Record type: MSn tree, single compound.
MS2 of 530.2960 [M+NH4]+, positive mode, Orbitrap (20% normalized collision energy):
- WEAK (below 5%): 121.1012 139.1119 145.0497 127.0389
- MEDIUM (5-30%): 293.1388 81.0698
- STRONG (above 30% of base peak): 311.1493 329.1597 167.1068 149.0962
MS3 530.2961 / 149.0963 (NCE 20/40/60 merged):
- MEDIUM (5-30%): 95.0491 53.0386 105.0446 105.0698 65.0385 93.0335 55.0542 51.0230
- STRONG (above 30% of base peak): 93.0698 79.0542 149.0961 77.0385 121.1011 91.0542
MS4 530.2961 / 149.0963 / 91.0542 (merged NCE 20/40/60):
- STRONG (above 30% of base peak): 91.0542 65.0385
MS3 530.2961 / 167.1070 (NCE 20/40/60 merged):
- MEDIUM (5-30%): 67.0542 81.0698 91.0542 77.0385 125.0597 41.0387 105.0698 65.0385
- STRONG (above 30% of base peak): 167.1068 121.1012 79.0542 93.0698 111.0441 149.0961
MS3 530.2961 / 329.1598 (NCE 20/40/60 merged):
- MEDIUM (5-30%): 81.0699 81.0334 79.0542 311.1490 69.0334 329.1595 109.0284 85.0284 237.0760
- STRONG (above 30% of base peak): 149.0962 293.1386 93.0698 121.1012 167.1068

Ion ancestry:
C26H44NO10+, minus C16H31NO9 gives C10H13O+, minus C3H6O gives C7H7+
C26H44NO10+, minus C16H29NO8 gives C10H15O2+
C26H44NO10+, minus C10H19NO3 gives C16H25O7+
{"formula": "C26H40O10", "name": "Cuniloside B", "smiles": "CC(C)(O)C1CC=C(C(=O)OCC2OC(OC(=O)C3=CCC(C(C)(C)O)CC3)C(O)C(O)C2O)CC1", "main_family": "Myrtaceae"}
